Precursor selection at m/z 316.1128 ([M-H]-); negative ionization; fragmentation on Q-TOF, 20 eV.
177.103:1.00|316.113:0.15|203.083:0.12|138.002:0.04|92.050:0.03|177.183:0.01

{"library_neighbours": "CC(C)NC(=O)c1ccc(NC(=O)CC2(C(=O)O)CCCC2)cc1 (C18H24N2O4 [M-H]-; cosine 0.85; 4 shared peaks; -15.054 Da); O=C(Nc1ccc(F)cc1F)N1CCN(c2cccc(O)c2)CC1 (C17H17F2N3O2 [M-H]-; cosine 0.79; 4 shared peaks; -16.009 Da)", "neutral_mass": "317.1198", "formula": "C16H19N3O2S", "fragments": "203.083 C11H11N2O2-; 177.103 C10H13N2O-; 138.002 C6H4NOS-; 92.050 C6H6N-", "smiles": "CCCNC(=O)c1ccccc1NC(=O)Cc1csc(C)n1"}
